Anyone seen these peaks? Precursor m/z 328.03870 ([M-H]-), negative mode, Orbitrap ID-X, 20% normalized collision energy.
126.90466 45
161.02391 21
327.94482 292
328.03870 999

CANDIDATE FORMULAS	C10H12ClN7O2S (-0.6 ppm), C9H14Cl2FN5O3 (+0.6 ppm), C17H12ClNO4 (+1.5 ppm), C13H10F3N3O2S (+4.2 ppm); 42 CHNOPSFCl formulas within 5 ppm
FORMULA	C17H12ClNO4
